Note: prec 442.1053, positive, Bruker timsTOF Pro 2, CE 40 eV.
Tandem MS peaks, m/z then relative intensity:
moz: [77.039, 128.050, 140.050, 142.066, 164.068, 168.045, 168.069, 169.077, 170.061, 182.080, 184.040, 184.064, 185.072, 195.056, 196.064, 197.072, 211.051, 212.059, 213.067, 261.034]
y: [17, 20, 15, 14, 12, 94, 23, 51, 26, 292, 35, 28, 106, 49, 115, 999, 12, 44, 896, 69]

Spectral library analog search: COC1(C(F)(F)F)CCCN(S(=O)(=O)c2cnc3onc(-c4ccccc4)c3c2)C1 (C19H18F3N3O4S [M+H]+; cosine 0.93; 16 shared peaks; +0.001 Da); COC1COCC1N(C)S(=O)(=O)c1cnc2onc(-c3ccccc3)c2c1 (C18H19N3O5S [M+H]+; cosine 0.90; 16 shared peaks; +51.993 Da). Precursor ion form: [M+H]+. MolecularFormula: C19H18F3N3O4S. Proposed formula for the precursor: C19H19F3N3O4S+. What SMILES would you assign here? O=S(=O)(c1cnc2onc(-c3ccccc3)c2c1)N1CCC(C(O)C(F)(F)F)CC1. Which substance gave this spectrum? 2,2,2-trifluoro-1-[1-({3-phenyl-[1,2]oxazolo[5,4-b]pyridin-5-yl}sulfonyl)piperidin-4-yl]ethan-1-ol.
